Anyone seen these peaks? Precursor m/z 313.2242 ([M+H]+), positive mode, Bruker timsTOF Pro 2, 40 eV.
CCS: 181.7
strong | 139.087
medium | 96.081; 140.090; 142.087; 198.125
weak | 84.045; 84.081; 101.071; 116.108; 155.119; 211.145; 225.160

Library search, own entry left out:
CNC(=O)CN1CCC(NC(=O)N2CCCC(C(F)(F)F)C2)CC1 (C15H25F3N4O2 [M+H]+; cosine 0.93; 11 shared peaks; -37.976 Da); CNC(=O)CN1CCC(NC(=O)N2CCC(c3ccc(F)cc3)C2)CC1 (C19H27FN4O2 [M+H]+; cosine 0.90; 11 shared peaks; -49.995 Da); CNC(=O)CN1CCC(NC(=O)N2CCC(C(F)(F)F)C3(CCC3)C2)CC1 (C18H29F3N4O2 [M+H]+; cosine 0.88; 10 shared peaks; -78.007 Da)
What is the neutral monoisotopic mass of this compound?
312.2161
Elemental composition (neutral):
C15H28N4O3
Structure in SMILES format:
CNC(=O)CN1CCC(NC(=O)N2CC(C)OC(C)C2)CC1
What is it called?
2,6-dimethyl-N-{1-[(methylcarbamoyl)methyl]piperidin-4-yl}morpholine-4-carboxamide
